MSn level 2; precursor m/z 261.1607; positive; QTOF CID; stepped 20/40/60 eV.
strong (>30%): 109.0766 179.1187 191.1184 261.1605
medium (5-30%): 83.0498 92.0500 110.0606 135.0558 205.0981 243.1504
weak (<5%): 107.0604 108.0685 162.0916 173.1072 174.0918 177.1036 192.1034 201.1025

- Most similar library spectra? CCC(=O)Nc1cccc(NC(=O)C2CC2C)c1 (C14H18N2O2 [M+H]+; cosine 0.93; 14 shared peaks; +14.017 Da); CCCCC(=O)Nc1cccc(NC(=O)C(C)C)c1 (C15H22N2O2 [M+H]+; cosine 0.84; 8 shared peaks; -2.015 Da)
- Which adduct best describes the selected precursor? [M+H]+
- Candidate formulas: C15H20N2O2 (+3.6 ppm), C10H21ClN6 (+6.9 ppm), C8H17FN8O (+9.6 ppm); 9 CHNOPSFCl formulas within 10 ppm
- Which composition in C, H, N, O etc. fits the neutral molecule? C15H20N2O2
- Resolved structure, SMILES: c1ccc(NC(=O)C(C)C)cc1NC(=O)C1CC1C
